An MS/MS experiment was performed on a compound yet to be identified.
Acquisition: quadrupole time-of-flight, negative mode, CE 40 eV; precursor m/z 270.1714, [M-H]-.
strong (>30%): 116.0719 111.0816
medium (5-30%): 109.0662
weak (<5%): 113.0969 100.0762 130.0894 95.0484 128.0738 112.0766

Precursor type [M-H]-; M(neutral) = 270.1714 + 1.0073 = 271.1787 Da.
Within 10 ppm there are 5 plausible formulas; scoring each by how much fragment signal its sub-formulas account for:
C14H25NO4 +1.2 ppm, 97%
C15H21N5 -3.8 ppm, 6%
C15H26FNS +6.2 ppm, 0%
C7H22FN7O3 +6.9 ppm, 66%
C12H22FN5O -8.0 ppm, 37%
Consensus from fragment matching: C14H25NO4 (+1.2 ppm error, RDBE 3).
Assigned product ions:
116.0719 C5H10NO2-, loss of C9H14O2
113.0969 C7H13O-, loss of C7H11NO3
111.0816 C7H11O-, loss of C7H13NO3
109.0662 C7H9O-, loss of C7H15NO3
Give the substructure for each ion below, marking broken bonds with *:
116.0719 *NC(C(=O)O)C(C)C
113.0969 *OC1CCCC(C)C1
111.0816 *OC1CCCC(C)C1
109.0662 *COC1CCCC(*)C1
What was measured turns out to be CC1CCCC(OCC(=O)NC(C(=O)O)C(C)C)C1, i.e. C14H25NO4.
Isomers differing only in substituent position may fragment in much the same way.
